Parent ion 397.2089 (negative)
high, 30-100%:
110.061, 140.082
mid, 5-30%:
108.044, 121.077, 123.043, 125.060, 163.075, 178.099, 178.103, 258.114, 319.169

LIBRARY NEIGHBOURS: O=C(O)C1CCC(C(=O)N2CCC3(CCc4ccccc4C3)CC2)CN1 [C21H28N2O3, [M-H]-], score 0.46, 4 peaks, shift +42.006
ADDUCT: [M+HCOO]-
NEUTRAL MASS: 352.2111
FORMULA: C17H28N4O4
GROUPS: amide, alcohol, methoxy
SMILES: COC1(CC(=O)NCC2CC(c3nn(C)c(=O)n3C)CC2O)CCC1
INSTRUMENT: Bruker timsTOF Pro 2
COLLISION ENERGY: 60 eV
CCS: 200.3
